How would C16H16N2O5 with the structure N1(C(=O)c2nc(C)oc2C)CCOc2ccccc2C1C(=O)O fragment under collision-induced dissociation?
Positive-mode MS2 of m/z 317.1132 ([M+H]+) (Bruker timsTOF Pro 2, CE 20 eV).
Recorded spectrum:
124.0403 29 / 133.0289 2 / 148.0764 18 / 167.0823 69 / 271.1086 100 / 317.1130 4
Collision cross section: 241.3
